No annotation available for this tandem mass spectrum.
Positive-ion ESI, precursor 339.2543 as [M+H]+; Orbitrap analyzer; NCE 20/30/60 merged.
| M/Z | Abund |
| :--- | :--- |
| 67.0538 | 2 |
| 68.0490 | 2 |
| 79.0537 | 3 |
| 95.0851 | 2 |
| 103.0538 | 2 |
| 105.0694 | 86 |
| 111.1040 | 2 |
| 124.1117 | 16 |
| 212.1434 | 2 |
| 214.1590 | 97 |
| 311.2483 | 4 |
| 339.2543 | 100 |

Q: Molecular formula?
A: C21H30N4
Q: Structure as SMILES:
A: CC(C)(C)c1cn(C2CC3CCC(C2)N3CCc2ccccc2)nn1
